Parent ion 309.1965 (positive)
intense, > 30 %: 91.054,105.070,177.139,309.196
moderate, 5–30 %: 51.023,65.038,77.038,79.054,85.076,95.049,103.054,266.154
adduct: [M+H]+
formula: C20H24N2O
smiles: CC(C(=O)N1CCN(Cc2ccccc2)CC1)c1ccccc1
instrument: Orbitrap ID-X, MSn scans merged into one pseudo-MS2
collision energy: merged NCE 20/30/40/60
